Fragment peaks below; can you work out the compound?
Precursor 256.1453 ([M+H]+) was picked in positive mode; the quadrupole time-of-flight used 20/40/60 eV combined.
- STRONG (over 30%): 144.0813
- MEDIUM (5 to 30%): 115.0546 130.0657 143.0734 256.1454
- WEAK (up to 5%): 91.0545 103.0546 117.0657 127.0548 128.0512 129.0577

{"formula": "C15H17N3O", "smiles": "C(C(=O)N(C)CCC#N)n1cc(C)c2ccccc21", "name": "N-(2-cyanoethyl)-N-methyl-2-(3-methyl-1H-indol-1-yl)acetamide"}
